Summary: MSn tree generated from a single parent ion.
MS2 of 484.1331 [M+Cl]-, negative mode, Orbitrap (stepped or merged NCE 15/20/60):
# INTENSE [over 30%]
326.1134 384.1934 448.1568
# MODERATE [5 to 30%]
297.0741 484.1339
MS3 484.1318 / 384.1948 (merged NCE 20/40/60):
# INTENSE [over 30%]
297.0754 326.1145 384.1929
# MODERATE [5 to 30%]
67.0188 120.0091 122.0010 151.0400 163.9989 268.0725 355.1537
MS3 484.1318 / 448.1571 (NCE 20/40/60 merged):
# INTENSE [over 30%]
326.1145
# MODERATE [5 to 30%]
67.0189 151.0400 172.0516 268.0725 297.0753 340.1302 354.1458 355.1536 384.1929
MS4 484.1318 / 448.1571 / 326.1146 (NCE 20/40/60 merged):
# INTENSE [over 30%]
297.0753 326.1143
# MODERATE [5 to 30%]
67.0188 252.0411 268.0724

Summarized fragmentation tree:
C21H27ClN3O6S-, minus ClHO2S gives C21H26N3O4-
C21H27ClN3O6S-, minus ClH gives C21H26N3O6S-
1. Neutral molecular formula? C21H27N3O6S
2. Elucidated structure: N(C(=O)c1cc(OCC)c(OCC)c(OCC)c1)c1ccc2c(c1)N(C)S(=O)(=O)N2C
